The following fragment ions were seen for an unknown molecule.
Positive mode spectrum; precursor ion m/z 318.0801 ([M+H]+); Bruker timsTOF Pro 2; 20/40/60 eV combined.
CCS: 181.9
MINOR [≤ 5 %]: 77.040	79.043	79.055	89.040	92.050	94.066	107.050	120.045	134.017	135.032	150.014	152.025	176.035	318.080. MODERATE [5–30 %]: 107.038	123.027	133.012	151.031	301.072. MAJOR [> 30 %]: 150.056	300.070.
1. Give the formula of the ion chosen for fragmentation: C16H16NO4S+
2. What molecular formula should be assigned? C16H15NO4S
3. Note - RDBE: 10
4. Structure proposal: COc1cc(NC(=O)C2CC2c2ccsc2)ccc1C(=O)O
